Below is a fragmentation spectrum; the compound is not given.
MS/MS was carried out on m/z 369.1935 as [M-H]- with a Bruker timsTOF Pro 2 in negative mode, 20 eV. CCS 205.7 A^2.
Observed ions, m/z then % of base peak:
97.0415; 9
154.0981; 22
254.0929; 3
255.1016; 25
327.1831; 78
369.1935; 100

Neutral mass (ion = [M-H]-): 369.1935 + 1.0073 = 370.2008 Da.
The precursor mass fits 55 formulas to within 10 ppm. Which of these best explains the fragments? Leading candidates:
C20H26N4O3 +0.8 ppm, 100%
C12H30N6O5S +2.5 ppm, 100%
C15H27ClN8O +3.1 ppm, 100%
Equal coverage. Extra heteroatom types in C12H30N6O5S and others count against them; C20H26N4O3 stands (+0.8 ppm, RDBE 10).
The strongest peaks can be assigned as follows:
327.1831 C18H23N4O2-, loss of C2H2O
254.0929 C14H12N3O2-, loss of C6H13NO
154.0981 C7H12N3O-, loss of C13H13NO2
97.0415 C4H5N2O-, loss of C16H20N2O2
Fragment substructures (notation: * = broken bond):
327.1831 *CCc1cc(NC(CCCC)C(=O)Nc2cc(C)on2)ccc1N*
97.0415 *Nc1cc(C)on1
These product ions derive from CCCCC(Nc1ccc2c(c1)CCCC(=O)N2)C(=O)Nc1cc(C)on1, molecular formula C20H26N4O3.
